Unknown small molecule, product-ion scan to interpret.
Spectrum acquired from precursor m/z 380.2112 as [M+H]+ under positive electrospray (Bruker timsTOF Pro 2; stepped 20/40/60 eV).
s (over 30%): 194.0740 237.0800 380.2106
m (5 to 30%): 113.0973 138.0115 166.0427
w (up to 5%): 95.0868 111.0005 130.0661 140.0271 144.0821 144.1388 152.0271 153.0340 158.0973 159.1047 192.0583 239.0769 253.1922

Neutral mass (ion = [M+H]+): 380.2112 - 1.0073 = 379.2039 Da.
Accurate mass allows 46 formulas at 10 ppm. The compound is C20H30ClN3O2 (+3.3 ppm, 7 rings plus double bonds).
Product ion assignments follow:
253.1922 C14H25N2O2+, loss of C6H6ClN
237.0800 C12H14ClN2O+, loss of C8H17NO
194.0740 C11H13ClN+, loss of C9H18N2O2
166.0427 C9H9ClN+, loss of C11H22N2O2
140.0271 C7H7ClN+, loss of C13H24N2O2
138.0115 C7H5ClN+, loss of C13H26N2O2
113.0973 C7H13O+, loss of C13H18ClN3O
Thus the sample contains 1-[1-(2-chlorophenyl)piperidin-3-yl]-3-methyl-3-[2-(oxan-4-yl)ethyl]urea (C20H30ClN3O2), drawn as CN(CCC1CCOCC1)C(=O)NC1CCCN(c2ccccc2Cl)C1.
